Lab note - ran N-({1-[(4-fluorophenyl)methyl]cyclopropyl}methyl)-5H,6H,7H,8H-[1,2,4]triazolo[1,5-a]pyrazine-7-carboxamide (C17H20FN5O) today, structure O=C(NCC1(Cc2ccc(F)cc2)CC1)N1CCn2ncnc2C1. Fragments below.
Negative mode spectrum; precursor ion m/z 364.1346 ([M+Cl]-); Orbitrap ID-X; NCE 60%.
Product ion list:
93.0341:1.00 [C6H5O-]
280.0643:0.54
156.0125:0.43
123.0672:0.23 [C5H7N4-]
